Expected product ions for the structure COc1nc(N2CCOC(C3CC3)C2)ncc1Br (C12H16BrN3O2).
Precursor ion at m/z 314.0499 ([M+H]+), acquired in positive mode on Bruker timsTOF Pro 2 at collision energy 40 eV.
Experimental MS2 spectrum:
- 80.0372=10
- 83.0608=17
- 147.9396=6
- 158.9556=6
- 173.9566=17
- 186.9504=100
- 213.9613=20
- 214.9687=19
- 215.9751=16
- 227.9772=12
- 229.9922=71
- 253.9927=7
- 272.0024=9
- 314.0509=7
CCS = 164.4
